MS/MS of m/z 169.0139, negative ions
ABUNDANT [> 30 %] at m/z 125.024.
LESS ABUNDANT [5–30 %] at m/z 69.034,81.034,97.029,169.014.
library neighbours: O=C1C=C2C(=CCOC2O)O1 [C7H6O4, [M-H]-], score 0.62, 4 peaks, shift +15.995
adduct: [M-H]-
candidate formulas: C5H8F2O2S (-0.8 ppm), C7H6O5 (-2.0 ppm)
formula: C7H6O5
precursor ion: C7H5O5-
class: Benzene and substituted derivatives / Benzoic acids and derivatives
smiles: O=C(O)c1cc(O)c(O)c(O)c1
name: Gallic acid
reported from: Vitis vinifera, Camellia sinensis and 308 more
instrument: Orbitrap ID-X
collision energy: 30% (normalized)
